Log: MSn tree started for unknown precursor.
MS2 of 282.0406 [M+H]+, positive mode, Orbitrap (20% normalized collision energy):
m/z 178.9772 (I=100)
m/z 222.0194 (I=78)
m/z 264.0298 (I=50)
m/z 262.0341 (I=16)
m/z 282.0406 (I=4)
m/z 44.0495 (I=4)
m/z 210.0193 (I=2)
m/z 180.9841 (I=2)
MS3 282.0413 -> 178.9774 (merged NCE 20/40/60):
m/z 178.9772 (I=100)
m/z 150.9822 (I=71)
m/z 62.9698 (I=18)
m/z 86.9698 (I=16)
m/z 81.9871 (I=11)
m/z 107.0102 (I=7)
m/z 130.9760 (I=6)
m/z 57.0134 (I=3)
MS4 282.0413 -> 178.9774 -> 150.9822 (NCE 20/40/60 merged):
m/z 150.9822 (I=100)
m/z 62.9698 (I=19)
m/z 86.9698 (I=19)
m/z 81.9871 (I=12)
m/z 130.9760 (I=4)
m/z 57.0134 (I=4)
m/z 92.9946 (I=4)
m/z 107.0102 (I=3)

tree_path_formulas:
C10H11F3NO3S+ -(C4H9NO2)-> C6H2F3OS+ -(CO)-> C5H2F3S+
1. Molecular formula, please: C10H10F3NO3S
2. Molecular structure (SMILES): CN(CCC(=O)O)C(=O)c1ccsc1C(F)(F)F
